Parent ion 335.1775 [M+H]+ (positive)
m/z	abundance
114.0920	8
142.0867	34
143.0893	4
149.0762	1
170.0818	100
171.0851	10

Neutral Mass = 334.1693
Candidate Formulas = C15H24F2N2O4 (-0.6 ppm), C10H25ClF2N6O2 (+2.0 ppm), C18H23FN2O3 (+2.9 ppm), C16H23ClN6 (+8.8 ppm); 39 CHNOPSFCl formulas within 10 ppm
Formula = C18H23FN2O3
Precursor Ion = C18H24FN2O3+
Smiles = O=C(CN1CCCCC(O)C1=O)NCC1(c2ccc(F)cc2)CC1
Instrument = Bruker timsTOF Pro 2
Collision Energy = 20 eV
Ccs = 177.2
